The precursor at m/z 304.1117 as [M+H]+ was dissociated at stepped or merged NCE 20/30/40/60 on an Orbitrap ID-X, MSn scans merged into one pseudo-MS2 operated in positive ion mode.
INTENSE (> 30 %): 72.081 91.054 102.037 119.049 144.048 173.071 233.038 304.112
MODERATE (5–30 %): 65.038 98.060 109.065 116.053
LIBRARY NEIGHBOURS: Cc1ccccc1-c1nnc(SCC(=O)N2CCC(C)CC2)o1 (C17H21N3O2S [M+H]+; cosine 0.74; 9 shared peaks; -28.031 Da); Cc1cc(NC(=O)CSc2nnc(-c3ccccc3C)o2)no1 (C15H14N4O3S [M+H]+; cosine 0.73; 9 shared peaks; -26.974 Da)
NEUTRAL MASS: 303.1041
FORMULA: C15H17N3O2S
PRECURSOR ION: C15H18N3O2S+
FRAGMENTS: 233.038 C11H9N2O2S+, 144.048 C6H10NOS+, 91.054 C7H7+
NEUTRAL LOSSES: C4H9N (pyrrolidine) to 233.038
SMILES: n1nc(SCC(=O)N2CCCC2)oc1-c1cccc(C)c1
